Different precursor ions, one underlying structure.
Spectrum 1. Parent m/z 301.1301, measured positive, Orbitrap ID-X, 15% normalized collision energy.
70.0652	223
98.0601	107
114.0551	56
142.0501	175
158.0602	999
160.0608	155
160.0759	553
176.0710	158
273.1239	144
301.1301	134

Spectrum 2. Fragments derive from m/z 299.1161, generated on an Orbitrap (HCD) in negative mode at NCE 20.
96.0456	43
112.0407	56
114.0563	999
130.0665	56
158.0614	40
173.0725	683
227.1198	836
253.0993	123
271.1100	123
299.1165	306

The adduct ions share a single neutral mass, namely 300.1228 from 301.1301 as [M+H]+; 300.1234 from 299.1161 as [M-H]-.
1. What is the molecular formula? C15H16N4O3
2. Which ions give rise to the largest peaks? from the [M-H]- precursor, 114.0563 C5H8NO2-; 112.0407 C5H6NO2-; 96.0456 C5H6NO-
3. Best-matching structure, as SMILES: Cc1cccc(-n2cc(C(=O)N3CCC(C(=O)O)C3)nn2)c1
